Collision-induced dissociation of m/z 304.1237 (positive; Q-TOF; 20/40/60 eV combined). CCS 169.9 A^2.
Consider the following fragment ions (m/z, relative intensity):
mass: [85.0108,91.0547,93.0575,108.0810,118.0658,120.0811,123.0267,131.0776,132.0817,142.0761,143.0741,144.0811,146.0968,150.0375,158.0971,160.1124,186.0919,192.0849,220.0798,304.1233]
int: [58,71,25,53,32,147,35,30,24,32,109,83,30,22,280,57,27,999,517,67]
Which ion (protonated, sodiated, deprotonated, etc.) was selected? [M+H]+. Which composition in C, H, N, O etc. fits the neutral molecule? C14H17N5OS. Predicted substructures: lactam, thioether, benzene ring. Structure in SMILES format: Cc1ccc(N2CCCC(Sc3nnnn3C)C2=O)cc1. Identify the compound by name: 3-[(1-methyl-1H-1,2,3,4-tetrazol-5-yl)sulfanyl]-1-(4-methylphenyl)piperidin-2-one.
